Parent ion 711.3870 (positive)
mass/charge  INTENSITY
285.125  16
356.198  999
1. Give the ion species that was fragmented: [2M+H]+
2. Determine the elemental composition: C20H25N3O3
3. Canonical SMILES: O=C(c1ccc(OCc2noc(C3CCCCC3)n2)cc1)N1CCCC1
4. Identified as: 5-cyclohexyl-3-{[4-(pyrrolidine-1-carbonyl)phenoxy]methyl}-1,2,4-oxadiazole
5. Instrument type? Bruker timsTOF Pro 2
6. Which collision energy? 40 eV
7. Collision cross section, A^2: 265.1
